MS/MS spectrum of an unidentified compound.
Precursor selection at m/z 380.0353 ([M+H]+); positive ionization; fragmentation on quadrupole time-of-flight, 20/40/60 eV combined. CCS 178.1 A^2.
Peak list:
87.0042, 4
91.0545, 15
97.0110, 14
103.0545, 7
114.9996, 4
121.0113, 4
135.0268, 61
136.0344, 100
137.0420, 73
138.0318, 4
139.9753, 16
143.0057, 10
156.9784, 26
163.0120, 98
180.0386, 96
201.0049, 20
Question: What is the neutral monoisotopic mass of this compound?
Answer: 379.0272
Question: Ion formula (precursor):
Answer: C13H13F3N3O3S2+
Question: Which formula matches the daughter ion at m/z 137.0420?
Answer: C8H9S+
Question: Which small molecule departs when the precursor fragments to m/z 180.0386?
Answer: C8H8O2S2
Question: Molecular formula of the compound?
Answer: C13H12F3N3O3S2
Question: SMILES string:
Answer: CC1CC(NC(=O)c2cc(C(F)(F)F)n[nH]2)c2ccsc2S1(=O)=O
